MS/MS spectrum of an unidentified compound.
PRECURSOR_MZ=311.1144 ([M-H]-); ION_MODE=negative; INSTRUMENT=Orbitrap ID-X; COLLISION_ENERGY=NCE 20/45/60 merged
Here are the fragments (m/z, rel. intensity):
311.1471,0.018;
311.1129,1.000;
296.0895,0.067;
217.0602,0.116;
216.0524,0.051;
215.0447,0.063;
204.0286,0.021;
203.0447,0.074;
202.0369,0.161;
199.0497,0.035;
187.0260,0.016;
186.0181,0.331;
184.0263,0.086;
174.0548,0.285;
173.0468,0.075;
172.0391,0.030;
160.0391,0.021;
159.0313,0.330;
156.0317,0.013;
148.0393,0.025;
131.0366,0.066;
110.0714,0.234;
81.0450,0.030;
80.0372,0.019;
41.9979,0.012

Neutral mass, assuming [M-H]-: 311.1144 + 1.0073 = 312.1217 Da.
5 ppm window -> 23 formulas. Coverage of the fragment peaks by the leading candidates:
C10H17N8O2P +1.5 ppm, 58%
C16H16N4O3 -1.8 ppm, 99%
C8H18ClFN8O2 -2.7 ppm, 93%
C9H22ClN6O2P -4.4 ppm, 75%
Best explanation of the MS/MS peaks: C16H16N4O3 (-1.8 ppm, RDBE 11).
Proposed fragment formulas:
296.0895 C15H12N4O3-, loss of a methyl radical (CH3)
217.0602 C11H9N2O3-, loss of C5H6N2
215.0447 C11H7N2O3-, loss of C5H8N2
203.0447 C10H7N2O3-, loss of C6H8N2
202.0369 C10H6N2O3-, loss of C6H9N2
184.0263 C10H4N2O2-, loss of C6H11N2O
110.0714 C5H8N3-, loss of C11H7NO3
Substructure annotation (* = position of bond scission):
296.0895 *Oc1ccc2c(=O)c(C(=O)NCCc3cnc[nH]3)c[nH]c2c1
217.0602 *NC(=O)c1c[nH]c2cc(OC)ccc2c1=O
215.0447 *NC(=O)c1c[nH]c2cc(OC)ccc2c1=O
203.0447 *NC(=O)c1c[nH]c2cc(O*)ccc2c1=O
Answer: C16H16N4O3, COc1ccc2c(=O)c(C(=O)NCCc3cnc[nH]3)c[nH]c2c1
